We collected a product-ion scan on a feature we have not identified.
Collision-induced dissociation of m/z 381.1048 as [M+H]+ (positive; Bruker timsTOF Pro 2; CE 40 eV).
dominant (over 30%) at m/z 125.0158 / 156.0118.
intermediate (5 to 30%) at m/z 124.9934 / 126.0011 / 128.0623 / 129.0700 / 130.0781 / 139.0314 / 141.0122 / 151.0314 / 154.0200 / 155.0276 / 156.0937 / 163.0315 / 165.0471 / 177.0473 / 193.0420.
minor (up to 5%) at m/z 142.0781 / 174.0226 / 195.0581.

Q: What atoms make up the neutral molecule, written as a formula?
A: C18H21ClN2O3S
Q: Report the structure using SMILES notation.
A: C1CC(CNC(=O)c2csc(COC)n2)(c2cccc(Cl)c2)CCO1
